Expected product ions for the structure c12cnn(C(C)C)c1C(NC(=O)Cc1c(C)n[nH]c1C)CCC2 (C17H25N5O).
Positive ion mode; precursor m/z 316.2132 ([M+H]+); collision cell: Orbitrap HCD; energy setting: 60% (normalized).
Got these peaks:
121.0758 100
109.0758 33
94.0649 20
154.0975 8
104.0492 3
81.0570 3
80.0492 2
137.0708 2
81.0444 2
